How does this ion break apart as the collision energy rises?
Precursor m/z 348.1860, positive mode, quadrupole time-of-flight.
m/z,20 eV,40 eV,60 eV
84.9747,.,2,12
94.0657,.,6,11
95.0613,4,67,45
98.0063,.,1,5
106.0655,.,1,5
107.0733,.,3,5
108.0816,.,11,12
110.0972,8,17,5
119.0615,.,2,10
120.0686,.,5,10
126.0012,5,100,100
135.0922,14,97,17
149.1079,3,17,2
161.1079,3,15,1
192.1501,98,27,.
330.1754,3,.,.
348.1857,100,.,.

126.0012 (C5H4NOS+) becomes the base peak at high energy, while 348.1857 (C17H26N5OS+) holds that role at low energy.
Q: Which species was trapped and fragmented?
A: [M+H]+
Q: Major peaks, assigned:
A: 192.1501 C11H18N3+; 161.1079 C10H13N2+; 149.1079 C9H13N2+; 135.0922 C8H11N2+; 126.0012 C5H4NOS+; 110.0972 C7H12N+; 108.0816 C7H10N+; 95.0613 C5H7N2+
Q: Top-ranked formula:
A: C17H25N5OS
Q: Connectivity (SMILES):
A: Cc1nscc1C(=O)N(C)CC1CCCN(C)C1c1cnn(C)c1
